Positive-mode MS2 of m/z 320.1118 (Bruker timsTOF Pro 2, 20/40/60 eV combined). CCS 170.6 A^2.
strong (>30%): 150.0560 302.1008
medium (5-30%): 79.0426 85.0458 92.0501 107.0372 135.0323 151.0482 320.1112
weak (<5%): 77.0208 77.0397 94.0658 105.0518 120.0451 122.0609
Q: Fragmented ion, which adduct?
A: [M+H]+
Q: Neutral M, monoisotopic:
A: 319.1031
Q: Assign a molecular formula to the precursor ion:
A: C14H17F3NO4+
Q: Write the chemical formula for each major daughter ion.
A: 302.1008 C14H15F3NO3+, 85.0458 C5H6F+
Q: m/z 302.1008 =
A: C14H15F3NO3+
Q: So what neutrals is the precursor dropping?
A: H2O (water) to 302.1008
Q: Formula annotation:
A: C14H16F3NO4
Q: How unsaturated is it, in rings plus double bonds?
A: 6
Q: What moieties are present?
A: carboxylic acid; amide; methoxy; benzene ring; trifluoromethyl
Q: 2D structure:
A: COc1cc(NC(=O)CC(C)(C)C(F)(F)F)ccc1C(=O)O
